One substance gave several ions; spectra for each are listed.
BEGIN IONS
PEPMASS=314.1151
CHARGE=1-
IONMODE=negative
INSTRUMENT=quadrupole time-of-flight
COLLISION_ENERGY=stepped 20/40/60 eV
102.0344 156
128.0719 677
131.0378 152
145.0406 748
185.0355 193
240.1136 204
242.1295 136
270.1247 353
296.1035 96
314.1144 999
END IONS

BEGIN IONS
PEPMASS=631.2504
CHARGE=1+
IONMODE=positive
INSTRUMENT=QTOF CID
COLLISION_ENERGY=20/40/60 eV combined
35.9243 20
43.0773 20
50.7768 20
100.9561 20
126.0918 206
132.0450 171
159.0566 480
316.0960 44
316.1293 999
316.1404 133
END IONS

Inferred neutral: 315.1224 from 314.1151 as [M-H]-; 315.1216 from 631.2504 as [2M+H]+
Write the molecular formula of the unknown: C16H17N3O4
Peak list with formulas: from the [2M+H]+ precursor, 316.1293 C16H18N3O4+, 159.0566 C9H7N2O+, 132.0450 C8H6NO+, 126.0918 C7H12NO+
SMILES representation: O=C(O)C1CCCCN1C(=O)Cn1ncc(=O)c2ccccc21
Known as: (2R)-1-[2-(4-oxo-1,4-dihydrocinnolin-1-yl)acetyl]piperidine-2-carboxylic acid
